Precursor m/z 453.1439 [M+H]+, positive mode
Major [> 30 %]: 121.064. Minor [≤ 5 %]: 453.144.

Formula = C22H21ClN6O3
Fragments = 121.064 C8H9O+
Smiles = c1(NC2CC2)nccc(-c2c3c(=O)n(C)c(=O)[nH]c3nn2Cc2ccc(OC)cc2)c1Cl
Instrument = Orbitrap ID-X
Collision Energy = 45% (normalized)
